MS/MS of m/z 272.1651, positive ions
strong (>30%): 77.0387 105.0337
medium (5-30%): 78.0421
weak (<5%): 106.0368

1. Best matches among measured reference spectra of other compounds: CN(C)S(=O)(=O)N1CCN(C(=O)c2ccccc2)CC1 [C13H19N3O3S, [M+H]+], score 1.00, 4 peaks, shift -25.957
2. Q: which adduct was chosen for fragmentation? [M+H-NH3]+
3. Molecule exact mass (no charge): 288.1838
4. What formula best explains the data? C17H24N2O2
5. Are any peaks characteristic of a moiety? 105.0337 = benzoyl; 77.0387 = phenyl
6. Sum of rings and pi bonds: 7
7. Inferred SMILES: NC(=O)CN(CCC1CCCCC1)C(=O)c1ccccc1
8. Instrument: Bruker timsTOF Pro 2
9. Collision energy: 60 eV
10. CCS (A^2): 166.3
